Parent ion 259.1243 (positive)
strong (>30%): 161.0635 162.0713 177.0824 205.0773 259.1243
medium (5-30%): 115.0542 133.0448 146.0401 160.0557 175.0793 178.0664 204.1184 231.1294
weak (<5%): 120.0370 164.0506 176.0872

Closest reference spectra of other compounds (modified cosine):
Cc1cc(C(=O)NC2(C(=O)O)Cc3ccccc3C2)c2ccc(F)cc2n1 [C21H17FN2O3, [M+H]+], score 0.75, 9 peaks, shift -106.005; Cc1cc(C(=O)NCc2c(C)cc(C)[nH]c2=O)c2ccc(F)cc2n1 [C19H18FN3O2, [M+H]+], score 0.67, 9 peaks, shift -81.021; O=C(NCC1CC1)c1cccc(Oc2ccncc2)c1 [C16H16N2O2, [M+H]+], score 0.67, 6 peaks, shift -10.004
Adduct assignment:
[M+H]+
Chemical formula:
C15H15FN2O
Assign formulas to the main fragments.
231.1294 C14H16FN2+, 205.0773 C11H10FN2O+, 177.0824 C10H10FN2+, 162.0713 C10H9FN+, 161.0635 C10H8FN+, 160.0557 C10H7FN+, 146.0401 C9H5FN+
Which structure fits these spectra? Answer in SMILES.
Cc1cc(C(=O)NCC2CC2)c2ccc(F)cc2n1
Which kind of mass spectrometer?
Orbitrap ID-X, MSn scans merged into one pseudo-MS2
CE:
merged NCE 20/40/45/60
